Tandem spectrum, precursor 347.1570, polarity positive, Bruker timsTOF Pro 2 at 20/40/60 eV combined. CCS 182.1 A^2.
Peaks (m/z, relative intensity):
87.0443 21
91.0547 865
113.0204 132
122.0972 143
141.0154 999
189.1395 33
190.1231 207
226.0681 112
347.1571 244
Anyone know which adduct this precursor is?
[M+H]+
What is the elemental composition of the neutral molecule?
C19H20F2N2O2
Inferred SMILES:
CN(Cc1ccccc1)C(=O)CCCNC(=O)c1ccc(F)cc1F
Name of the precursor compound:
N-benzyl-4-[(2,4-difluorophenyl)formamido]-N-methylbutanamide
